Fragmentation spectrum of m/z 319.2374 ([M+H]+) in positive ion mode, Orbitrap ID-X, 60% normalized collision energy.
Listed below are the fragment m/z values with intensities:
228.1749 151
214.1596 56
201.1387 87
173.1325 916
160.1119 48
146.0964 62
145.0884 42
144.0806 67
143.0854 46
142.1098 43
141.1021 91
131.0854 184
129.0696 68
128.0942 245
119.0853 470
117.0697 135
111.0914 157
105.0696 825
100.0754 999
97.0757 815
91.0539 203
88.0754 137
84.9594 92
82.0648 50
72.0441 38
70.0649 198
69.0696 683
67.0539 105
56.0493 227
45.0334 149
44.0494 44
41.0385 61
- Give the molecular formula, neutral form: C19H30N2O2
- Structure, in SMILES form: OCCN1CCN(CC(O)c2ccc(C3CCCC3)cc2)CC1
